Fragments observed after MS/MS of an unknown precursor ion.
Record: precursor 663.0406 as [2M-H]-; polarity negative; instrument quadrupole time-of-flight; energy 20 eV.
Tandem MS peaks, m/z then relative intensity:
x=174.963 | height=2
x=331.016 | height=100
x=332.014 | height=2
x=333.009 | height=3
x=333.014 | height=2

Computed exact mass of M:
332.0234
Can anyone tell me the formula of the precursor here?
C24H25Cl2N4O10S2-
Anyone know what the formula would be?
C12H13ClN2O5S
Ring/double-bond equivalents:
7
Q: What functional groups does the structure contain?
carboxylic acid, lactam, sulfonamide, benzene ring, aryl chloride
Proposed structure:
CC1C(=O)N(C)CN1S(=O)(=O)c1ccc(C(=O)O)cc1Cl
